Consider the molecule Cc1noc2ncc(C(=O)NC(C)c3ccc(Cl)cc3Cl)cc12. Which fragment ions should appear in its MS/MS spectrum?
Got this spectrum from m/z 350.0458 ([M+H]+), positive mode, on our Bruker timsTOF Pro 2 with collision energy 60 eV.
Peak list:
Strong [>30%]: 78.0339 105.0450 [C6H5N2+] 102.0466 [C8H6+] 106.0292 133.0401 [C7H5N2O+] 101.0388 [C8H5+] 137.0161 [C8H6Cl+]. Medium [5-30%]: 82.0289.
Collision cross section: 184.8
